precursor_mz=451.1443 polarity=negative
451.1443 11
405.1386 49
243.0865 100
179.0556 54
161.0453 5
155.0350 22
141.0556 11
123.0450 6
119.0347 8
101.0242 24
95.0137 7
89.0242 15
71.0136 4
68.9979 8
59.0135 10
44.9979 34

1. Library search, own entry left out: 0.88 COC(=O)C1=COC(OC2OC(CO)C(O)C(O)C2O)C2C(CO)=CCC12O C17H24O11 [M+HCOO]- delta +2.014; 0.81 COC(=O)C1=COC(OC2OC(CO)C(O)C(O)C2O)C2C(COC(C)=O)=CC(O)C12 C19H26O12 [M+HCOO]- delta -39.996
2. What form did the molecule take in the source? [M+HCOO]-
3. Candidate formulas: C15H32Cl2N2O4S (+0.3 ppm), C13H26Cl2F2N6O2 (-0.3 ppm), C17H26O11 (-3.5 ppm); 79 CHNOPSFCl formulas within 5 ppm
4. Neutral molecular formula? C17H26O11
5. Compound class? Organic oxygen compounds > Organooxygen compounds > Carbohydrates and carbohydrate conjugates
6. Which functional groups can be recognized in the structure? ester; alcohol; methoxy; glycoside
7. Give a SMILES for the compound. COC(=O)C1=COC(OC2OC(CO)C(O)C(O)C2O)C2C(C)OC(O)CC12
8. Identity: Morroniside
9. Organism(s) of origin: Lonicera tatarica, Lonicera japonica, Cornus officinalis, Lonicera periclymenum and 4 more
10. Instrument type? Orbitrap ID-X
11. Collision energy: NCE 15/20/60 merged
